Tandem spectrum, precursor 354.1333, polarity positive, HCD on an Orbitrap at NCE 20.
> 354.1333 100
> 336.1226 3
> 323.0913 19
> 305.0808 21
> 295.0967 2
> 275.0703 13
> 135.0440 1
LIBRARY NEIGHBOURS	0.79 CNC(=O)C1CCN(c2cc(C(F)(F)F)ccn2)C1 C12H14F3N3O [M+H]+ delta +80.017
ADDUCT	[M+H]+
FORMULA	C20H19NO5
NEUTRAL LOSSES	H2O (water) to 336.1226; CH5N (methylamine) to 323.0913
RDBE	12
CLASS	Hexahydrobenzophenanthridine alkaloids
SMILES	CN1Cc2c(ccc3c2OCO3)C2C(O)Cc3cc4c(cc3C21)OCO4
NAME	Chelidonine
